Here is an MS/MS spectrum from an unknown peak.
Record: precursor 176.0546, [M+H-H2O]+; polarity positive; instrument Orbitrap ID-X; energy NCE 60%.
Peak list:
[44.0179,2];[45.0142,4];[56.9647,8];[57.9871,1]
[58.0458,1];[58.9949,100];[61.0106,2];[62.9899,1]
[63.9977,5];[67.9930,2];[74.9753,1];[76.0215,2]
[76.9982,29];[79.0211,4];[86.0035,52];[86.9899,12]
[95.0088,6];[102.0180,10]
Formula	C5H12BNO4S
Name	S-(2-boronoethyl)-L-cysteine
Smiles	NC(CSCCB(O)O)C(=O)O
